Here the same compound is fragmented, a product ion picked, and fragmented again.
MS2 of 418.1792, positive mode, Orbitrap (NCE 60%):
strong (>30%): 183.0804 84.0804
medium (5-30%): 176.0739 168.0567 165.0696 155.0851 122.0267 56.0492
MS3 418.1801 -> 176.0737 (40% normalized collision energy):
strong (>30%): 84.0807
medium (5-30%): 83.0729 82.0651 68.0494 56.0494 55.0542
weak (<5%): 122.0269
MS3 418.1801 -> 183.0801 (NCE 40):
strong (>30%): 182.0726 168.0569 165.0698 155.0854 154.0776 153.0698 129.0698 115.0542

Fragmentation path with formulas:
C21H28N3O4S+ -(C14H14N2O2)-> C7H14NO2S+
ADDUCT	[M+H]+
FORMULA	C21H27N3O4S
SMILES	CCS(=O)(=O)N1CCC(NC(=O)NCc2cccc(Oc3ccccc3)c2)CC1
